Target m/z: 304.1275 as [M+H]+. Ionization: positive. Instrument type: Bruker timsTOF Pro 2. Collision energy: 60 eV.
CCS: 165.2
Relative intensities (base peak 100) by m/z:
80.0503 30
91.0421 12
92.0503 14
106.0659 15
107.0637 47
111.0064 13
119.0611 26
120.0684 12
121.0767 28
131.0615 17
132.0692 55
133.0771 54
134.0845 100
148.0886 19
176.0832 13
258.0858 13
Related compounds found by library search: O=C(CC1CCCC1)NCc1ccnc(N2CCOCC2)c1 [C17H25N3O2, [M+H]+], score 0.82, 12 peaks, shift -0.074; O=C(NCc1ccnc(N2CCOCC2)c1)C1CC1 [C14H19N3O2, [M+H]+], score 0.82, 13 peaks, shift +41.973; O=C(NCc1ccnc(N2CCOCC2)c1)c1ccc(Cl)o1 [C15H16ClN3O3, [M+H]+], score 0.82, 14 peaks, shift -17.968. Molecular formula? C13H16F3N3O2. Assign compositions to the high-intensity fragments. 258.0858 C11H11F3N3O+, 120.0684 C7H8N2+, 111.0064 C3H2F3O+, 91.0421 C6H5N+. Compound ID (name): 3,3,3-trifluoro-N-{[2-(morpholin-4-yl)pyridin-4-yl]methyl}propanamide. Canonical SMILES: O=C(CC(F)(F)F)NCc1ccnc(N2CCOCC2)c1.
